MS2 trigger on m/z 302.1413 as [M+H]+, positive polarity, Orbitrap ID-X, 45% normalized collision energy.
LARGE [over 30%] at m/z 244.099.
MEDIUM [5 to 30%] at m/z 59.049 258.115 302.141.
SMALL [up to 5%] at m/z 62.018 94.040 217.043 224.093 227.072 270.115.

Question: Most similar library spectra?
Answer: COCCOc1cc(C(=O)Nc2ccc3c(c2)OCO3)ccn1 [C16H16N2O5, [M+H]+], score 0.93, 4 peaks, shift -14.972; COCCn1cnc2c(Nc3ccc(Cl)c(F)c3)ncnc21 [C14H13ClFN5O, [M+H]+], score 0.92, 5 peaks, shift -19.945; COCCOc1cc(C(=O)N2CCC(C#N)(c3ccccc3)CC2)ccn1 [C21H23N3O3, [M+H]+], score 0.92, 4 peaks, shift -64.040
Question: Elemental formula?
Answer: C15H16FN5O
Question: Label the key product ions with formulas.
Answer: 258.115 C13H13FN5+, 244.099 C12H11FN5+, 224.093 C12H10N5+, 59.049 C3H7O+
Question: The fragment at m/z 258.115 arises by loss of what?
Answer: C2H4O
Question: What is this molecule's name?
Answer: N-(5-fluoro-2-methylphenyl)-9-(2-methoxyethyl)-9H-purin-6-amine
Question: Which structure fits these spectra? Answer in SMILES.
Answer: COCCn1cnc2c(Nc3cc(F)ccc3C)ncnc21
